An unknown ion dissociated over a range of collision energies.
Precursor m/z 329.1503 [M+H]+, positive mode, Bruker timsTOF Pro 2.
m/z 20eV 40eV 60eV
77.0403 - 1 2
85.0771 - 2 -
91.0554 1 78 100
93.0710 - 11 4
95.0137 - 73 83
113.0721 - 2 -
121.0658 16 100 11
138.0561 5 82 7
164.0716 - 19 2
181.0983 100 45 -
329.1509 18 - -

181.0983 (C9H13N2O2+) rules the low-energy spectrum, and 91.0554 (C7H7+) rules the high-energy one.
fragments: 181.0983 C9H13N2O2+, 164.0716 C9H10NO2+, 138.0561 C7H8NO2+, 121.0658 C8H9O+, 95.0137 C5H3O2+, 93.0710 C7H9+, 91.0554 C7H7+
formula: C18H20N2O4
smiles: COc1ccccc1CC(=O)N1CCN(C(=O)c2ccco2)CC1
name: 1-[4-(furan-2-carbonyl)piperazin-1-yl]-2-(2-methoxyphenyl)ethan-1-one
